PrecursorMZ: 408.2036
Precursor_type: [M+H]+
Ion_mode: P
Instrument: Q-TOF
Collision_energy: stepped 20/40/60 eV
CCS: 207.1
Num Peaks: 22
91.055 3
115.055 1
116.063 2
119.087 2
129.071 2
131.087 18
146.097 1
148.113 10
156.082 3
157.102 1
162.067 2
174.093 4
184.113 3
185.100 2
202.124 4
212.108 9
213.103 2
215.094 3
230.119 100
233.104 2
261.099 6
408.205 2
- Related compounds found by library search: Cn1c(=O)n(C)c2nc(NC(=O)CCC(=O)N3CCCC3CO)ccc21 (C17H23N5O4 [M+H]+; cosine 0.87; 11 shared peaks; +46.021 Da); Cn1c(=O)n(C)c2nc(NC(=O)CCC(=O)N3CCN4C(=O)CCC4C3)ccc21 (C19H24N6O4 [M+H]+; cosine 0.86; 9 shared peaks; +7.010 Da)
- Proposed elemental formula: C22H25N5O3
- Best-matching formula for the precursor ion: C22H26N5O3+
- Interpreted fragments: 230.119 C14H16NO2+, 148.113 C10H14N+, 131.087 C10H11+
- Any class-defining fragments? 91.055 = benzyl/tropylium
- Translate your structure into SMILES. C1CN(C(=O)CCC(=O)Nc2ccc3c(n2)n(C)c(=O)n3C)Cc2c(C)cccc21
